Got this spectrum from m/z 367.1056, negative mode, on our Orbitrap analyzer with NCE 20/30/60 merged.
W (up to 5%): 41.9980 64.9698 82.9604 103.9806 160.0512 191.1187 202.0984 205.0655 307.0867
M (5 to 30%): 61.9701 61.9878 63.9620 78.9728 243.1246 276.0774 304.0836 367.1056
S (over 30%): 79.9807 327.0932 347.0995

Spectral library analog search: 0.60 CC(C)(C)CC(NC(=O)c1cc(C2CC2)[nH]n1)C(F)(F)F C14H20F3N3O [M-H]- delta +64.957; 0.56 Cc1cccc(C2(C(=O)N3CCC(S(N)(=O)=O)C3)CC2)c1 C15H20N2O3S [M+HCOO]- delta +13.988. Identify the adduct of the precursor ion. [M-H]-. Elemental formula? C13H19F3N4O3S. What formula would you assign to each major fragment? 347.0995 C13H17F2N4O3S-; 327.0932 C13H16FN4O3S-; 79.9807 H2NO2S-; 63.9620 O2S-; 61.9701 NOS-. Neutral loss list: FH (hydrogen fluoride) to 347.0995. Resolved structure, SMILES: Cc1nn(CC(F)(F)F)cc1C(=O)N1CCCC(CS(N)(=O)=O)C1.
